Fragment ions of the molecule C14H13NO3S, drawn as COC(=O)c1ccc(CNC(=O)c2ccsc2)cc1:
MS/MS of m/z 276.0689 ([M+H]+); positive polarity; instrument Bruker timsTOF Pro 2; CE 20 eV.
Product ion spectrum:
149.060 / 100 "C9H9O2+", 276.069 / 23 "C14H14NO3S+", 110.990 / 9 "C5H3OS+", 244.042 / 9 "C13H10NO2S+", 121.065 / 6 "C8H9O+"
CCS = 167.3
